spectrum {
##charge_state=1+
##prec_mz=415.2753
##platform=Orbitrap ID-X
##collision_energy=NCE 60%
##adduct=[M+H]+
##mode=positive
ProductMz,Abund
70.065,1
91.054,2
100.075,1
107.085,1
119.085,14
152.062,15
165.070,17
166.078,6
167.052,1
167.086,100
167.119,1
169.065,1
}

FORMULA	C28H34N2O
GROUPS	tertiary amine, benzene ring, piperazine
SMILES	c1ccc(CCCN2CCN(CCOC(c3ccccc3)c3ccccc3)CC2)cc1
